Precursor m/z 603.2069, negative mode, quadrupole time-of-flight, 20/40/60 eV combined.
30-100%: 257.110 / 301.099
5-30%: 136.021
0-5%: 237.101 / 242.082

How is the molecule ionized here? [2M-H]-
Anyone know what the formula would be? C16H15FN2O3
For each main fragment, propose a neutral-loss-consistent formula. 301.099 C16H14FN2O3-, 242.082 C14H12NO3-, 136.021 C7H3FNO-
Assigned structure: CN(C)c1cccc(C(=O)Nc2ccc(F)c(C(=O)O)c2)c1
